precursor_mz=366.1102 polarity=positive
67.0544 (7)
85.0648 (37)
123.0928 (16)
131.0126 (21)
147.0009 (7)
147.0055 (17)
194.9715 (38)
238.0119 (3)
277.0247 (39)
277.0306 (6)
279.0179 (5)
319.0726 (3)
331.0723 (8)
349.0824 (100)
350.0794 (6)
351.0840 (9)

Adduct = [M+NH4]+
Formula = C14H15F3N2O3S
Fragments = 349.0824 C14H16F3N2O3S+, 331.0723 C14H14F3N2O2S+, 319.0726 C13H14F3N2O2S+, 85.0648 C5H9O+, 67.0544 C5H7+
Groups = nitrile, sulfonamide, benzene ring, aryl fluoride
Smiles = N#CCCN(CC1CCOC1)S(=O)(=O)c1cc(F)c(F)cc1F
Instrument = Bruker timsTOF Pro 2
Collision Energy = 20/40/60 eV combined
Ccs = 173.9
